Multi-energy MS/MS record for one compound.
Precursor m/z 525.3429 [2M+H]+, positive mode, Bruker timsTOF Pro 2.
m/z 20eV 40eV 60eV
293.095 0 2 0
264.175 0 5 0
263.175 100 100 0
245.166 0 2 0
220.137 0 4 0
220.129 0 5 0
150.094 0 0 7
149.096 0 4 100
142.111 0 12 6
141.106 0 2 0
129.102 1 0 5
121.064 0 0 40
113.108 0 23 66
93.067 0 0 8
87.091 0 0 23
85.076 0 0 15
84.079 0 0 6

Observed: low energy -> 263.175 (C15H23N2O2+) base peak; high energy -> 149.096 (C10H13O+) base peak.
Fragments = 263.175 C15H23N2O2+, 149.096 C10H13O+, 142.111 C7H14N2O+, 121.064 C8H9O+, 113.108 C6H13N2+, 87.091 C4H11N2+, 85.076 C4H9N2+
Formula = C15H22N2O2
Smiles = CCc1ccccc1OC(C)C(=O)N1CCNCC1
Name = 2-(2-ethylphenoxy)-1-(piperazin-1-yl)propan-1-one
